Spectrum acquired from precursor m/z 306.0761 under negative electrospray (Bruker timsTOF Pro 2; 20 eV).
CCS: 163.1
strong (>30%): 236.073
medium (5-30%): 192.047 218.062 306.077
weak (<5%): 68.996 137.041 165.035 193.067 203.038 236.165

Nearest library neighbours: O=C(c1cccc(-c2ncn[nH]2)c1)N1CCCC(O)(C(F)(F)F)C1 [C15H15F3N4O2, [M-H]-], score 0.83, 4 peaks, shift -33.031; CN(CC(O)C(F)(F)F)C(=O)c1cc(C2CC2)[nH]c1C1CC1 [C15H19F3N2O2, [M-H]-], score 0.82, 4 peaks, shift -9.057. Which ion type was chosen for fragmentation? [M-H]-. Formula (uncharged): C13H13F4NO3. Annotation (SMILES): CC(O)(CNC(=O)C1Cc2cc(F)ccc2O1)C(F)(F)F. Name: 5-fluoro-N-(3,3,3-trifluoro-2-hydroxy-2-methylpropyl)-2,3-dihydro-1-benzofuran-2-carboxamide.
